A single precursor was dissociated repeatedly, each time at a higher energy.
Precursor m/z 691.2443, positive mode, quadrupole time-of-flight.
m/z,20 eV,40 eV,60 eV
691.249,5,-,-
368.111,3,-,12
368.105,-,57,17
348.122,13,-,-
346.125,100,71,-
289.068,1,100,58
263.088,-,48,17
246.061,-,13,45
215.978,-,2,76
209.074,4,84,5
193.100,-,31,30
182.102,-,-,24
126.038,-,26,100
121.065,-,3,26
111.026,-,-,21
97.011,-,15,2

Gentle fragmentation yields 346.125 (C14H24N3O3S2+) as the main ion, while stronger fragmentation makes 126.038 (C6H8NS+) the main ion.
Question: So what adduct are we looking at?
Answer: [2M+H]+
Question: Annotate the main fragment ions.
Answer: 346.125 C14H24N3O3S2+; 263.088 C10H19N2O2S2+; 246.061 C10H16NO2S2+; 215.978 C7H6NO3S2+; 209.074 C10H13N2OS+; 126.038 C6H8NS+; 111.026 C6H7S+; 97.011 C5H5S+
Question: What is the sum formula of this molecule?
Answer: C14H23N3O3S2
Question: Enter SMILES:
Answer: CCN(CC)S(=O)(=O)c1ccc(CCNC(=O)NC2CC2)s1
